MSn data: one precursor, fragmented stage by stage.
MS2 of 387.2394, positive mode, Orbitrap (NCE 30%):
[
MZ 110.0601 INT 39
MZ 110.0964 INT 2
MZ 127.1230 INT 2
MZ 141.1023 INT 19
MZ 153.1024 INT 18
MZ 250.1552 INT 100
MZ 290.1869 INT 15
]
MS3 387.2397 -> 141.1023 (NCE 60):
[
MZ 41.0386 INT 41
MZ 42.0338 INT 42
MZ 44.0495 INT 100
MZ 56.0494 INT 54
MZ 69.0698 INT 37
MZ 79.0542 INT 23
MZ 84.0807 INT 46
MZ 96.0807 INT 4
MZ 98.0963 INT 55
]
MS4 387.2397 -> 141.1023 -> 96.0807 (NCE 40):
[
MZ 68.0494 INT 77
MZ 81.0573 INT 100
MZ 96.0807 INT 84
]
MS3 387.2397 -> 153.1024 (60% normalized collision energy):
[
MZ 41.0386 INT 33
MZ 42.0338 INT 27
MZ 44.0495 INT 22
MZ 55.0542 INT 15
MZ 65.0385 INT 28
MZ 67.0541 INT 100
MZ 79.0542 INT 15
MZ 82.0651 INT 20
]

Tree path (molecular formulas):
C21H31N4O3+ -(C14H18N2O2)-> C7H13N2O+ -(CH3NO)-> C6H10N+
C21H31N4O3+ -(C13H18N2O2)-> C8H13N2O+
Adduct	[M+H]+
Formula	C21H30N4O3
Name	3-({1-[(4,5-dimethyl-1,3-oxazol-2-yl)methyl]piperidin-4-yl}methyl)-1-{[3-(hydroxymethyl)phenyl]methyl}urea
Smiles	Cc1nc(CN2CCC(CNC(=O)NCc3cccc(CO)c3)CC2)oc1C
